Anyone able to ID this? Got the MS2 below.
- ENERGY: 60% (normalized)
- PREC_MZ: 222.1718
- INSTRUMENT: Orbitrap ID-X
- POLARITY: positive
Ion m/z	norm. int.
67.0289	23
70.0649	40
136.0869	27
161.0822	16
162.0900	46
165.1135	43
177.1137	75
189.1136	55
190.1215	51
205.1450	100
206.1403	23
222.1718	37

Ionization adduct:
[M+H]+
Proposed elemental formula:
C11H19N5
Q: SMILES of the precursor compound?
c1(N)nc(C(C)C)cc(N2CCC(N)C2)n1
